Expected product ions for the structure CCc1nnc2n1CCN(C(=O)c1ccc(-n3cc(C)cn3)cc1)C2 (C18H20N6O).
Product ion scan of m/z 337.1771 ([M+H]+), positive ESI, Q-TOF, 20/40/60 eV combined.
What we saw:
185.072	100	C11H9N2O+
337.178	75	C18H21N6O+
157.077	25	C10H9N2+
130.066	16	C9H8N+
142.053	13	C9H6N2+
103.055	7
156.069	7	C10H8N2+
128.062	6
90.034	4	C6H4N+
116.050	3	C8H6N+
127.055	3
155.061	3	C10H7N2+
77.039	2	C6H5+
129.045	2
CCS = 190.3
